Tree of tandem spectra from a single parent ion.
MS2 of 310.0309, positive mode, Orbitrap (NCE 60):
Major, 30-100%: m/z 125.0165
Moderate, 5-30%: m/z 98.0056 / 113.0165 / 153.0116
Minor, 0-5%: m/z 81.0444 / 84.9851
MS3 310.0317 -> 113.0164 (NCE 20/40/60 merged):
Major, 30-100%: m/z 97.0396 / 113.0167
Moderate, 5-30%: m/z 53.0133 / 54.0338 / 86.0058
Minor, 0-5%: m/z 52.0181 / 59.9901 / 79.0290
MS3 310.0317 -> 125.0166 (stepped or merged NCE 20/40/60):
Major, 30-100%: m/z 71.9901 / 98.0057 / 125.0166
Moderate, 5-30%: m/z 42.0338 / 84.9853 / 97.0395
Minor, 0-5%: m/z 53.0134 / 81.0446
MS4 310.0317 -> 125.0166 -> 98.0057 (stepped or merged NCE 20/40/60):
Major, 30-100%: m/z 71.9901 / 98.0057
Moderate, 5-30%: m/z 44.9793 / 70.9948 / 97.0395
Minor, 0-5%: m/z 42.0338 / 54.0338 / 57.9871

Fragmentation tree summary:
C12H12N3O3S2+ -(C8H7NO3S)-> C4H5N2S+
C12H12N3O3S2+ -(C7H7NO3S)-> C5H5N2S+ -(CHN)-> C4H4NS+
ADDUCT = [M+H]+
FORMULA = C12H11N3O3S2
SMILES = COC(=O)c1sccc1NC(=O)CSc1ncccn1
